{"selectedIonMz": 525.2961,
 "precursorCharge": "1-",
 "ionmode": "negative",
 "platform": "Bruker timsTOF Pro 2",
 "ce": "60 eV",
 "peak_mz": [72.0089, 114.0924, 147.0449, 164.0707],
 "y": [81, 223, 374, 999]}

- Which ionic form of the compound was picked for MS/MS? [2M-H]-
- Chemical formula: C15H21NO3
- Any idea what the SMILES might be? CC(C)CCC(=O)NC(Cc1ccccc1)C(=O)O
